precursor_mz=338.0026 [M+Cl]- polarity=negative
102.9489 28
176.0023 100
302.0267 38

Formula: C15H11Cl2N3
Name: 6-chloro-N-(4-chlorobenzyl)quinazolin-4-amine
Smiles: Clc1ccc(CNc2ncnc3ccc(Cl)cc23)cc1
Instrument: Orbitrap ID-X
Collision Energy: 60% (normalized)
